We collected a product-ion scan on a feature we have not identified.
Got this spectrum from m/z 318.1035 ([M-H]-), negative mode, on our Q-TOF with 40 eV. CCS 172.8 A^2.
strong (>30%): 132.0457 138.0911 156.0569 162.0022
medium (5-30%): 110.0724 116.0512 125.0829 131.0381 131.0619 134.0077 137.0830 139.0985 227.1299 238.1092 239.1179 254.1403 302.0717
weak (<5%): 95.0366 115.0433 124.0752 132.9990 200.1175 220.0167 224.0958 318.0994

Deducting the [M-H]- adduct from the precursor gives 318.1035 + 1.0073 = 319.1108 Da.
We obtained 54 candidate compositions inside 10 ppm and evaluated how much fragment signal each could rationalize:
C14H17N5O2S +1.5 ppm, 100%
C11H18FN5O3S -2.1 ppm, 79%
C12H22N3O3PS -3.7 ppm, 68%
C9H18ClN9S +4.2 ppm, 66%
C7H20ClFN7O2P +6.0 ppm, 87%
Fragment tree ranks C14H17N5O2S first (+1.5 ppm, RDBE 9).
Explaining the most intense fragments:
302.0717 C13H12N5O2S-, loss of CH4
162.0022 C8H4NOS-, loss of C6H12N4O
139.0985 C6H11N4-, loss of C8H5NO2S
137.0830 C6H9N4-, loss of C8H7NO2S
134.0077 C7H4NS-, loss of C7H12N4O2
Name: 4-cyano-2-methyl-N-[1-methyl-3-(propan-2-yl)-1H-1,2,4-triazol-5-yl]benzene-1-sulfonamide; Formula: C14H17N5O2S; SMILES: Cc1cc(C#N)ccc1S(=O)(=O)Nc1nc(C(C)C)nn1C
